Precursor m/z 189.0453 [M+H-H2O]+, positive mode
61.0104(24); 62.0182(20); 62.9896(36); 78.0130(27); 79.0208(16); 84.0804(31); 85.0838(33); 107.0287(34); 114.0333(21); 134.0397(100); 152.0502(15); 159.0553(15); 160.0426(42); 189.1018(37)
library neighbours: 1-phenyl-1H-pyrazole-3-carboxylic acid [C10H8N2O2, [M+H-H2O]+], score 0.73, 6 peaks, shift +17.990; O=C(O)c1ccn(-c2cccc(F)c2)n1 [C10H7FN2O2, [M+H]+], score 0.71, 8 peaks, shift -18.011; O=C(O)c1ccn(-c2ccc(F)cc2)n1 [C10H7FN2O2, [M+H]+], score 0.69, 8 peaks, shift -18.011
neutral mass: 206.0492
candidate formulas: C7H11ClF4 (+0.2 ppm), C5H8ClFN6 (+1.4 ppm), C10H7FN2O2 (-2.8 ppm), C13H6N2O (+2.8 ppm)
formula: C10H7FN2O2
fragments: 160.0426 C9H5FN2+
rdbe: 8
smiles: c1ccc(F)c(-n2ccc(C(=O)O)n2)c1
name: 1-(2-fluorophenyl)-1H-pyrazole-3-carboxylic acid
instrument: Orbitrap ID-X
collision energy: 45% (normalized)
